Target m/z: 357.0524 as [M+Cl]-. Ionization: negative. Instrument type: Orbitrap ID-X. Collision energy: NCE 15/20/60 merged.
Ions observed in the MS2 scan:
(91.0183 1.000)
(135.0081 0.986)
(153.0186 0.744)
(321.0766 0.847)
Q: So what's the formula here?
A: C19H14O5
Q: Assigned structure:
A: O=C(COC(=O)c1ccc(O)cc1O)c1ccc2ccccc2c1
